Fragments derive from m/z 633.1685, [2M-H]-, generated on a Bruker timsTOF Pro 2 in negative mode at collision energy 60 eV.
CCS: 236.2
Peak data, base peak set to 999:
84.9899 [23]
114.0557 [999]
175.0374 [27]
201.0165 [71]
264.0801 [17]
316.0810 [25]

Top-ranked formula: C14H14F3NO4
Key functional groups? carboxylic acid; amide; benzene ring; pyrrolidine; trifluoromethyl
Putative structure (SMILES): O=C(O)C1CCN(C(=O)Cc2ccc(OC(F)(F)F)cc2)C1
